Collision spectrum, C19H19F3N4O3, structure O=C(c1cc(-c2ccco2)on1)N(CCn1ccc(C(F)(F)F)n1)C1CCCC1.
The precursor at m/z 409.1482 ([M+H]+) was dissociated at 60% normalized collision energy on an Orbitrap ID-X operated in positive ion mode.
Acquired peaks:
205.0609 <100>(C10H9N2O3+) 180.0292 <81> 161.0346 <75>(C8H5N2O2+) 95.0127 <34> 70.0287 <24>(C3H4NO+) 45.0335 <19> 105.0447 <17> 106.0287 <10>(C6H4NO+) 163.0478 <9>(C6H6F3N2+) 93.0334 <8>(C6H5O+) 143.0416 <7>(C6H5F2N2+) 204.0579 <7>
